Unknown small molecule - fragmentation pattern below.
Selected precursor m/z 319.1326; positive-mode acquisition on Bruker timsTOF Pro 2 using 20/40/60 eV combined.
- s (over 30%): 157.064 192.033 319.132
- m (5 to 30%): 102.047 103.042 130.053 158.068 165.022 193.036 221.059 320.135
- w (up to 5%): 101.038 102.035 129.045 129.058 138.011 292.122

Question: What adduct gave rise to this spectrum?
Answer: [M+H]+
Question: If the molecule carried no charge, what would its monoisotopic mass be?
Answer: 318.1247
Question: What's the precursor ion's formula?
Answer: C16H20ClN4O+
Question: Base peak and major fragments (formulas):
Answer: 221.059 C10H10ClN4+, 192.033 C9H7ClN3+, 103.042 C7H5N+
Question: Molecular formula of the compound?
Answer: C16H19ClN4O
Question: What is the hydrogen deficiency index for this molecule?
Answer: 9
Question: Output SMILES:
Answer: Clc1ccc(CN2CC(C3CCOC3)C2)c(-n2cncn2)c1
